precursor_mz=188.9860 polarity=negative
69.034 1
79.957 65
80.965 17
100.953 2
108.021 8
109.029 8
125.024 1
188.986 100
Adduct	[M-H]-
Formula	C6H6O5S
Fragments	109.029 C6H5O2-; 80.965 HO3S-; 79.957 O3S-
Neutral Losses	O3S (sulfur trioxide) to 109.029
Class	Benzene and substituted derivatives / Benzenesulfonic acids and derivatives
Smiles	O=S(=O)(O)c1cc(O)ccc1O
Name	2,5-Dihydroxybenzenesulfonic Acid
Instrument	Orbitrap ID-X
Collision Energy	NCE 20/45/60 merged
